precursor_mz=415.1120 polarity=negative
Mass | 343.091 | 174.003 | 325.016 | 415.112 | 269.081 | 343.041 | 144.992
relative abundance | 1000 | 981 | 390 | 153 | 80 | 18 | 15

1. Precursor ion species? [M-H]-
2. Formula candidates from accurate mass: C10H23F3N4O8S (+1.0 ppm), C24H17F5O (-1.6 ppm), C21H21FN2O4S (-3.2 ppm), C19H15F3N6O2 (-3.8 ppm); 111 CHNOPSFCl formulas within 5 ppm
3. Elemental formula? C21H21FN2O4S
4. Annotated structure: c1cc(S(=O)(=O)NC2CCc3c(c4ccccc4n3CCC(=O)O)C2)ccc1F
5. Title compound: Ramatroban
6. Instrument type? Orbitrap ID-X
7. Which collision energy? NCE 30%
